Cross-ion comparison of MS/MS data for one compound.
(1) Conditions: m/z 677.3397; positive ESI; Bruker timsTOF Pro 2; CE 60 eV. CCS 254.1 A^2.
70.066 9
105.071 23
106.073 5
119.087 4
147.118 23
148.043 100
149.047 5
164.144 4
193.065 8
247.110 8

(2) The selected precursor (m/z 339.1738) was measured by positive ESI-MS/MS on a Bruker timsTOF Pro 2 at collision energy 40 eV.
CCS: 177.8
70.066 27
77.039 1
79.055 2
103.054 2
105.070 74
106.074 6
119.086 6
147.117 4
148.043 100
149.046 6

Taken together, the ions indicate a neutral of 338.1662 from 677.3397 as [2M+H]+; 338.1665 from 339.1738 as [M+H]+.
Formula	C17H26N2O3S
Fragments	from the [2M+H]+ precursor, 247.110 C10H19N2O3S+; 164.144 C11H18N+; 148.043 C5H10NO2S+; 147.118 C11H15+; 70.066 C4H8N+
Smiles	Cc1ccc(C(C)(C)CNC(=O)C2CCCN2S(C)(=O)=O)cc1
